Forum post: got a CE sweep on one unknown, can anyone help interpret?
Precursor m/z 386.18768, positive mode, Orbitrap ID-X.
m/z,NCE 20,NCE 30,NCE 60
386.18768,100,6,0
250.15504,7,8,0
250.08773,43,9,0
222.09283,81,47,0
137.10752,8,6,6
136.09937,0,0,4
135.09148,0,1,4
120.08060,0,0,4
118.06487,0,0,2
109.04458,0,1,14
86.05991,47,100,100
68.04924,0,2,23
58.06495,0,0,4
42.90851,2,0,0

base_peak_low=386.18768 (C21H25FN3O3+); base_peak_high=86.05991 (C4H8NO+)
Q: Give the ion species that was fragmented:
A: [M+H]+
Q: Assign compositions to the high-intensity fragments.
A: 250.08773 C13H13FNO3+; 222.09283 C12H13FNO2+; 109.04458 C7H6F+; 86.05991 C4H8NO+; 68.04924 C4H6N+
Q: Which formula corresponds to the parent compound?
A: C21H24FN3O3
Q: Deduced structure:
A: CCc1cnccc1CNC(=O)C1CC(O)CN1C(=O)Cc1ccccc1F
